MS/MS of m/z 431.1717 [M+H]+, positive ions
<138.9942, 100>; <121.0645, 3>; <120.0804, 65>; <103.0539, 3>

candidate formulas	C18H36Cl2N2OS2 (-0.4 ppm), C15H32FN4O3PS2 (+1.6 ppm), C23H27ClN2O4 (-3.5 ppm); 94 CHNOPSFCl formulas within 5 ppm
formula	C23H27ClN2O4
smiles	COC(=O)C(Cc1ccccc1)NC(=O)C(CC(C)C)NC(=O)c1ccc(Cl)cc1
instrument	Orbitrap ID-X
collision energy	NCE 60%
